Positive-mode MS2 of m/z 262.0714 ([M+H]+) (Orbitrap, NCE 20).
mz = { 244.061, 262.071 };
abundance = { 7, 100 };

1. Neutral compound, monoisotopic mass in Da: 261.0637
2. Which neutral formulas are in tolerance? C13H11NO5 (+1.5 ppm), C14H15NS2 (-1.8 ppm), C11H13F2NO2S (+2.4 ppm); 11 CHNOPSFCl formulas within 5 ppm
3. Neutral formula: C13H11NO5
4. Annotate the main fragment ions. 244.061 C13H10NO4+
5. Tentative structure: CCn1cc(C(=O)O)c(=O)c2cc3c(cc21)OCO3
6. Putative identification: oxolinic acid
